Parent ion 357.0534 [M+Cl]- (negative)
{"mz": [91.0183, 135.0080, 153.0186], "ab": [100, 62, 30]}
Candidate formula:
C19H14O5
Peak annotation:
153.0186 C7H5O4-; 91.0183 C6H3O-
What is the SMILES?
O=C(COC(=O)c1ccc(O)cc1O)c1ccc2ccccc2c1
MS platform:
Orbitrap ID-X
Energy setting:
NCE 60
